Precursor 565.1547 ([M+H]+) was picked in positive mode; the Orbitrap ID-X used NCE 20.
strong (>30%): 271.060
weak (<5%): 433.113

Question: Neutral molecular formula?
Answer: C26H28O14
Question: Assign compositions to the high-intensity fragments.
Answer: 271.060 C15H11O5+
Question: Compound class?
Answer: Flavonoid glycosides
Question: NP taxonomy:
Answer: Shikimates and Phenylpropanoids / Flavonoids
Question: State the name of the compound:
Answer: apiin
Question: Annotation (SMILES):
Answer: O=c1cc(-c2ccc(O)cc2)oc2cc(OC3OC(CO)C(O)C(O)C3OC3OCC(O)(CO)C3O)cc(O)c12
